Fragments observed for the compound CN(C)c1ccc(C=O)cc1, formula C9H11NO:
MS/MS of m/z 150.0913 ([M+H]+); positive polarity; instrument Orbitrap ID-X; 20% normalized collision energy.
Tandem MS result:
m/z	интенсивность (%)
150.0914	100.0
135.0679	5.8
122.0963	38.9
121.0886	3.4
120.0807	8.5
107.0728	12.7
